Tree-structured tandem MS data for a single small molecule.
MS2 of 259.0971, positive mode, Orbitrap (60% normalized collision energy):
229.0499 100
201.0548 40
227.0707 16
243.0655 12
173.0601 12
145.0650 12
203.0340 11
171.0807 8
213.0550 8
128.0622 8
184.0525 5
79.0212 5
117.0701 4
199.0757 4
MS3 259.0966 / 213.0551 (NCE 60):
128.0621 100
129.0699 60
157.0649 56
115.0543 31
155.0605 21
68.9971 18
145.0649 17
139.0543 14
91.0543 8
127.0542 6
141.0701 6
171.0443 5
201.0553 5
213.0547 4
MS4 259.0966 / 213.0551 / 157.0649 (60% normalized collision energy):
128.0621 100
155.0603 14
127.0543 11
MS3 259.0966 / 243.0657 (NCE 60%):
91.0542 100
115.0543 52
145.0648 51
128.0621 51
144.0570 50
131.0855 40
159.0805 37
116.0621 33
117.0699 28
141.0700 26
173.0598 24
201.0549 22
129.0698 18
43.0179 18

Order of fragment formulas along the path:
C15H15O4+, minus C2H6O gives C13H9O3+, minus C2O2 gives C11H9O+
C15H15O4+, minus CH4 gives C14H11O4+
adduct: [M+H]+
formula: C15H14O4
name: Xanthoxyletin
smiles: COc1c2c(cc3oc(=O)ccc13)OC(C)(C)C=C2
